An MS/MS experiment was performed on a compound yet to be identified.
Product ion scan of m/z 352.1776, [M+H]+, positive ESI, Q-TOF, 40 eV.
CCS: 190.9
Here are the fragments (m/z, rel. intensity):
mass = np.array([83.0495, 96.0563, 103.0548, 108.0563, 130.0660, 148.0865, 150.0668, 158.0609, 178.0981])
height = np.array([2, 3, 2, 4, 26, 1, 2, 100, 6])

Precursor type [M+H]+; M(neutral) = 352.1776 - 1.0073 = 351.1703 Da.
Elemental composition C19H21N5O2 (+2.3 ppm, RDBE 12), picked from 40 formulas within 10 ppm.
Proposed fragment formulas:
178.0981 C9H12N3O+, loss of C10H10N2O
158.0609 C10H8NO+, loss of C9H14N4O
130.0660 C9H8N+, loss of C10H14N4O2
108.0563 C5H6N3+, loss of C14H16N2O2
Substructure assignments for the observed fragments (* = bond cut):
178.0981 *C1CCOCC1Nc1ccncn1
158.0609 *C(=O)c1cccc2c1ccn2C
130.0660 *c1cccc2c1ccn2C
108.0563 *C(*)Nc1ccncn1
Answer: 1-methyl-N-[(3S,4S)-3-[(pyrimidin-4-yl)amino]oxan-4-yl]-1H-indole-4-carboxamide; C19H21N5O2; c1ccc(C(=O)NC2CCOCC2Nc2ccncn2)c2ccn(C)c12
